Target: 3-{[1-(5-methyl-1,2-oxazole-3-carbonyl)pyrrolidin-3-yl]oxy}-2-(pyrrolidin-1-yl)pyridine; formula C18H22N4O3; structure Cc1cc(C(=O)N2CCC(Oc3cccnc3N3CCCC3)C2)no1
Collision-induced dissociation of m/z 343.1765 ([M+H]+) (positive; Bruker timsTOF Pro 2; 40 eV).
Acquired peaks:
BEGIN PEAKS
(96.045;0.04) "C5H6NO+"
(110.024;0.18) "C5H4NO2+"
(111.056;0.02) "C5H7N2O+"
(121.040;0.02) "C6H5N2O+"
(123.056;0.25) "C6H7N2O+"
(145.003;0.04)
(163.087;0.18) "C9H11N2O+"
(165.103;1.00) "C9H13N2O+"
(179.082;0.05) "C9H11N2O2+"
(218.091;0.04) "C11H12N3O2+"
(260.140;0.03) "C14H18N3O2+"
END PEAKS
Ion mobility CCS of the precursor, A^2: 174.0
